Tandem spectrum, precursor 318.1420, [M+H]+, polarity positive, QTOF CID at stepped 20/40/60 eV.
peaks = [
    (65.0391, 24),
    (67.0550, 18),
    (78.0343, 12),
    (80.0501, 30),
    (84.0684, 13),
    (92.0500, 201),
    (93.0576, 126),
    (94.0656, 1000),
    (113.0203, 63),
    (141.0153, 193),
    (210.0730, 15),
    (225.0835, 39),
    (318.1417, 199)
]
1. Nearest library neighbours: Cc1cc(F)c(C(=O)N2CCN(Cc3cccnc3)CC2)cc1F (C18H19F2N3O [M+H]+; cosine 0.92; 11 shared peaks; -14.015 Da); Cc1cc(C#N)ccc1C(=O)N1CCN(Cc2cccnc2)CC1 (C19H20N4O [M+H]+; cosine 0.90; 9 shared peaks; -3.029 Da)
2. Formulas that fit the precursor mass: C17H17F2N3O (+2.4 ppm), C13H24N3O2PS (+6.4 ppm), C16H19N3O4 (-8.9 ppm); 38 CHNOPSFCl formulas within 10 ppm
3. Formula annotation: C17H17F2N3O
4. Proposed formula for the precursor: C17H18F2N3O+
5. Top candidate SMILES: O=C(c1cccc(F)c1F)N1CCN(Cc2cccnc2)CC1
6. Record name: 1-(2,3-difluorobenzoyl)-4-[(pyridin-3-yl)methyl]piperazine
